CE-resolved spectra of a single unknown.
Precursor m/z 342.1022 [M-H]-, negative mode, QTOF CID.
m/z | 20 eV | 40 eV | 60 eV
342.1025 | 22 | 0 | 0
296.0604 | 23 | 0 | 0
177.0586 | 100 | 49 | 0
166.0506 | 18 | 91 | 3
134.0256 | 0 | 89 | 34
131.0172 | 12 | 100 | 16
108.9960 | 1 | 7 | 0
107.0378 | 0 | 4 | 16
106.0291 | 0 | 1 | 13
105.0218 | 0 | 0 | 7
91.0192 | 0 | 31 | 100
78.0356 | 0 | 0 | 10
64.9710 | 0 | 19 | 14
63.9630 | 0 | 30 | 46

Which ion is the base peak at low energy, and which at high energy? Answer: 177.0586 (C7H13O3S-) and 91.0192 (C6H3O-), respectively.
Formula: C15H21NO6S
Smiles: CCOC(CS(=O)(=O)Nc1c(O)cccc1C(=O)OC)C1CC1
Name: methyl 2-(2-cyclopropyl-2-ethoxyethanesulfonamido)-3-hydroxybenzoate
